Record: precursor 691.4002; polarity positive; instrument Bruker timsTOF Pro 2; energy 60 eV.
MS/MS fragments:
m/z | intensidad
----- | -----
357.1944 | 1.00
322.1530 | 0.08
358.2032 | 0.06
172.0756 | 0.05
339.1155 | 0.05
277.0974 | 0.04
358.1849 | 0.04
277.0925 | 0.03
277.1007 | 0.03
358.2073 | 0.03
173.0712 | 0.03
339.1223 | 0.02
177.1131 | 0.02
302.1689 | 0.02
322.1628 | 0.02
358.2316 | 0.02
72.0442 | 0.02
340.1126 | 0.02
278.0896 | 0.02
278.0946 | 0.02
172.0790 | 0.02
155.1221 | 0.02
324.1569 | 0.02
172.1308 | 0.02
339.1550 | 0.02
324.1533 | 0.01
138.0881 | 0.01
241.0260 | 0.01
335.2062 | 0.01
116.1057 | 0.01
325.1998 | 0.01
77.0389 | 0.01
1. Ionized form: [2M+Na]+
2. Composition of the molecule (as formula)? C19H27FN2O2
3. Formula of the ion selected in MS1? C38H54F2N4NaO4+
4. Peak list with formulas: 357.1944 C19H27FN2NaO2+, 172.0756 C11H10NO+
5. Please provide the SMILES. c1ccc(C(NC(=O)N(C)CC2CCOC2)C2CCCC2)c(F)c1
